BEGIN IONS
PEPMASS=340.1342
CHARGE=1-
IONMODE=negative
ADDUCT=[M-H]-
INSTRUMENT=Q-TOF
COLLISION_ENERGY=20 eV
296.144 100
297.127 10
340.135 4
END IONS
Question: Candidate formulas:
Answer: C15H23N3O4S (+1.6 ppm), C20H20FNO3 (-3.7 ppm), C15H23F4NOS (-6.4 ppm), C16H24NO5P (+6.6 ppm), C11H19N9O2S (+9.5 ppm); 52 CHNOPSFCl formulas within 10 ppm
Question: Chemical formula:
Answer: C15H23N3O4S
Question: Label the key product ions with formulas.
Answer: 296.144 C14H22N3O2S-
Question: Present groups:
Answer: carboxylic acid, sulfonamide, piperidine, pyrazole
Question: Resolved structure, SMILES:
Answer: Cn1nc2c(c1S(=O)(=O)N1CCCCC1CC(=O)O)CCCC2
